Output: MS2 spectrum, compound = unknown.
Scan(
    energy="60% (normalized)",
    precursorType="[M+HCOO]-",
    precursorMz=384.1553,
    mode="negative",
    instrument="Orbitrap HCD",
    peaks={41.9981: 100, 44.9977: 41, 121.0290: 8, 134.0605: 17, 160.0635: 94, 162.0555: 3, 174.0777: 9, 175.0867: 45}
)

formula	C19H21N3O3
smiles	CN1C(=O)CCc2cc(NC(=O)NCC(O)c3ccccc3)ccc21
